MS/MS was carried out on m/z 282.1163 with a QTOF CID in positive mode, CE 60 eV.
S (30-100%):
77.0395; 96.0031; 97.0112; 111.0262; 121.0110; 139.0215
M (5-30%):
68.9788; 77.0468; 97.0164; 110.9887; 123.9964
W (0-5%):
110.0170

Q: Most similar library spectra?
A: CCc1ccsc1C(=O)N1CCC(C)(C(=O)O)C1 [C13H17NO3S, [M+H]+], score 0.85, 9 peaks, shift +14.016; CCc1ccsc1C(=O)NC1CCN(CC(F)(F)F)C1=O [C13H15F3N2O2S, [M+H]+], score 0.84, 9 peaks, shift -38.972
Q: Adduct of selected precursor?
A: [M+H]+
Q: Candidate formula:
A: C14H19NO3S
Q: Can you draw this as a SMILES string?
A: O=C(O)C(C)CN(C(=O)c1sccc1CC)C1CC1
